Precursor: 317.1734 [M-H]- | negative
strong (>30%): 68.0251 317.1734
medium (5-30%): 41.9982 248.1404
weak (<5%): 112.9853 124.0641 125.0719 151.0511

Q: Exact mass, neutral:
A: 318.1804
Q: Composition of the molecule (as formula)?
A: C15H22N6O2
Q: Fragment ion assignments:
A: 248.1404 C13H18N3O2-, 151.0511 C7H7N2O2-, 124.0641 C6H8N2O-, 68.0251 C2H2N3-, 41.9982 CNO-
Q: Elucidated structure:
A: o1nc(NC(=O)N2CCC(Cn3ccnn3)CC2)cc1C(C)C
Q: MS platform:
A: Orbitrap ID-X
Q: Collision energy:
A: NCE 20
